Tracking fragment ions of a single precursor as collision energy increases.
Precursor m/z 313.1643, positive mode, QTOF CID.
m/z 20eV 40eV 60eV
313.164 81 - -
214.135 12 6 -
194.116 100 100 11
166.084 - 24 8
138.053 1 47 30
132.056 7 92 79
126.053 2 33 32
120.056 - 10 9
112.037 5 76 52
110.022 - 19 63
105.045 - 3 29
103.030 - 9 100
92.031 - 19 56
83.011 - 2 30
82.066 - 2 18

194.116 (C9H15F3N+) dominates at low energy and 103.030 (C6H3N2+) at high energy.
- How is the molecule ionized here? [M+H]+
- Assign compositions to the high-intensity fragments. 214.135 C13H16N3+; 194.116 C9H15F3N+; 166.084 C7H11F3N+; 138.053 C5H7F3N+; 132.056 C7H6N3+; 126.053 C4H7F3N+; 112.037 C3H5F3N+; 110.022 C3H3F3N+
- Molecular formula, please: C15H19F3N4
- Translate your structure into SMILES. N#Cc1ccc(NCCC2CCN(CC(F)(F)F)CC2)nc1
- Identified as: 6-({2-[1-(2,2,2-trifluoroethyl)piperidin-4-yl]ethyl}amino)pyridine-3-carbonitrile
